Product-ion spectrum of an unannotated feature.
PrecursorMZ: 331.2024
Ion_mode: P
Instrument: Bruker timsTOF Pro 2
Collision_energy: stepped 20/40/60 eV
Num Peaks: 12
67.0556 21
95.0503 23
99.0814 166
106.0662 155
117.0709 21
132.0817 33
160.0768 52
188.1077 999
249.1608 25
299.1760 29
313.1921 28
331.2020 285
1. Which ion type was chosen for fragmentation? [M+H]+
2. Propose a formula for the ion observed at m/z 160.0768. C10H10NO+
3. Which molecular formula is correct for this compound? C19H26N2O3
4. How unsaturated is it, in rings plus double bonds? 8
5. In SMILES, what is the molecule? COCC1(C(=O)NCc2cccc(NC(=O)C3CCC3)c2)CCC1
